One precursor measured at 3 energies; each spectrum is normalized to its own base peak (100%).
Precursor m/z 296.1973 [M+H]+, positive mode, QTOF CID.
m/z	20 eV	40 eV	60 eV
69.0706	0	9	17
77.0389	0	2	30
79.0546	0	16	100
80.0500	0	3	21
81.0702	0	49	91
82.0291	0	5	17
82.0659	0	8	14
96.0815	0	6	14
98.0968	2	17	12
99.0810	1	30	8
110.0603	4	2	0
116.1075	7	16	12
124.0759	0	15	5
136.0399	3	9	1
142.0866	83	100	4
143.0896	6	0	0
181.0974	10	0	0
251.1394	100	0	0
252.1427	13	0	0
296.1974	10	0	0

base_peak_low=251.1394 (C13H19N2O3+); base_peak_high=79.0546 (C6H7+)
1. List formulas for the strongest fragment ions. 251.1394 C13H19N2O3+; 181.0974 C9H13N2O2+; 142.0866 C7H12NO2+; 124.0759 C7H10NO+; 116.1075 C6H14NO+; 99.0810 C6H11O+; 98.0968 C6H12N+; 96.0815 C6H10N+
2. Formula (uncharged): C15H25N3O3
3. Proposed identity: N-[2-(dimethylamino)-2-(furan-2-yl)ethyl]-4-(hydroxymethyl)piperidine-1-carboxamide
4. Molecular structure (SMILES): CN(C)C(CNC(=O)N1CCC(CO)CC1)c1ccco1
